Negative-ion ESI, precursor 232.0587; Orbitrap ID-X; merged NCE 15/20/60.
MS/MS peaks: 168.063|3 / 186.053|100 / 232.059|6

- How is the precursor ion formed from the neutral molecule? [M-H]-
- Predicted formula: C10H10F3NO2
- What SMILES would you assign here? CC(N)(C(=O)O)c1cccc(C(F)(F)F)c1
- Molecule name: 2-amino-2-[3-(trifluoromethyl)phenyl]propanoic acid
